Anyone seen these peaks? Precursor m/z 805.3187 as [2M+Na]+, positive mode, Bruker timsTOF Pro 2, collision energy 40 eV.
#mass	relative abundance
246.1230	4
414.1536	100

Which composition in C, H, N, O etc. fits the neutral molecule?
C21H21N5O3
Write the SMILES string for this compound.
NC(=O)c1ccc(C(=O)N2CCCCCC2c2noc(-c3ccccc3)n2)nc1
